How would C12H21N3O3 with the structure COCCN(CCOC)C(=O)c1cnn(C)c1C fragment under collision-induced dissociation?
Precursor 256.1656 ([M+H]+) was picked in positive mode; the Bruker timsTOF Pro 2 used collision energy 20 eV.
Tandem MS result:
{"peakList": [[100.0758, 3], [123.0558, 100], [128.0711, 7], [132.1022, 7], [160.0974, 5], [224.1399, 10], [256.1658, 3]]}
Ion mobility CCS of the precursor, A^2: 155.6
